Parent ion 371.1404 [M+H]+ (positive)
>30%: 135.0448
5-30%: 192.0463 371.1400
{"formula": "C20H19FN2O4", "fragments": "192.0463 C10H7FNO2+", "groups": "amide, lactam, benzene ring, aryl fluoride", "smiles": "CCN(Cc1ccc2c(c1)OCO2)C(=O)c1cc2c(cc1F)NC(=O)CC2", "name": "N-[(1,3-dioxaindan-5-yl)methyl]-N-ethyl-7-fluoro-2-oxo-1,2,3,4-tetrahydroquinoline-6-carboxamide", "instrument": "Bruker timsTOF Pro 2", "collision_energy": "20 eV", "ccs": "188.7"}
